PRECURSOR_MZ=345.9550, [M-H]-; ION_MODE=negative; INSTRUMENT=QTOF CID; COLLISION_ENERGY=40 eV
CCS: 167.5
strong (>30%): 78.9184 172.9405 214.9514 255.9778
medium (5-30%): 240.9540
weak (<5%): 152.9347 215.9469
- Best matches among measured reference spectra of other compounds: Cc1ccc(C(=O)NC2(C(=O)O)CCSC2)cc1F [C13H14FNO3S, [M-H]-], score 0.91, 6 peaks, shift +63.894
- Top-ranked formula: C12H11BrFNO3S
- For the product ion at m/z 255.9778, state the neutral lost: C2H2O2S
- Is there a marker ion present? 78.9184 = bromide
- Can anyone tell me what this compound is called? 3-(4-bromo-3-fluorobenzamido)thiolane-3-carboxylic acid
- What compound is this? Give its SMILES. O=C(NC1(C(=O)O)CCSC1)c1ccc(Br)c(F)c1
